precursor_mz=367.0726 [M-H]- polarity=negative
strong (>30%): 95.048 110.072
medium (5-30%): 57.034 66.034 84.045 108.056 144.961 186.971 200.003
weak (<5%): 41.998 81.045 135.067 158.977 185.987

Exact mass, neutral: 368.0807
Formulas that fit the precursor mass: C16H18Cl2N4O2 (-2.2 ppm), C18H16F3O3P (+2.6 ppm), C25H11F3 (-3.8 ppm), C12H13FN8O3S (-4.5 ppm); 81 CHNOPSFCl formulas within 5 ppm
Composition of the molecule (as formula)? C16H18Cl2N4O2
Which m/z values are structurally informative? 41.998 = cyanate
What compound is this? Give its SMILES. Clc1ccc(C2CN(C(=O)Nc3cc(C)nn3C)CCO2)cc1Cl
MS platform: Orbitrap ID-X
Collision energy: NCE 60%
